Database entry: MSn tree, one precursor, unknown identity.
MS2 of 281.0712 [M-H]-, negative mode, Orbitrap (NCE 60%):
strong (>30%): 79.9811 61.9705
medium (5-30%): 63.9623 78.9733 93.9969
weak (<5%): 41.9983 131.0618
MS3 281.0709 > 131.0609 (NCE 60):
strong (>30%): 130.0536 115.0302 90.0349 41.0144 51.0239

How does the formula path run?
C11H13N4O3S- -(C3H6N2O3S)-> C8H7N2-
formula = C11H14N4O3S
smiles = c1(C(=O)NCCS(N)(=O)=O)ccc2cncn2c1C
